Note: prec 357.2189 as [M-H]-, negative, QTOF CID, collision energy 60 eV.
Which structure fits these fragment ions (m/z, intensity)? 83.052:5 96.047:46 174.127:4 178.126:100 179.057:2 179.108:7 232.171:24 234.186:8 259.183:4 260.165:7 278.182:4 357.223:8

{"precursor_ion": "C21H29N2O3-", "formula": "C21H30N2O3", "rdbe": "8", "smiles": "CC(C)C(NC(=O)C12CC3CC(CC(C3)C1)C2)C(=O)NCc1ccoc1"}
